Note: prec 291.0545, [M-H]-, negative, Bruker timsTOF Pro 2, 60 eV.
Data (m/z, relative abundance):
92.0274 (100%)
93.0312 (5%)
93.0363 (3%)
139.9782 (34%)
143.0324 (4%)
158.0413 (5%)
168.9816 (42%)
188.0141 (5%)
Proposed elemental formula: C14H13ClN2O3. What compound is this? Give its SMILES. COc1cccc(C(=O)Nc2cc(Cl)c(=O)n(C)c2)c1. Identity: N-(5-chloro-1-methyl-6-oxo-1,6-dihydropyridin-3-yl)-3-methoxybenzamide.
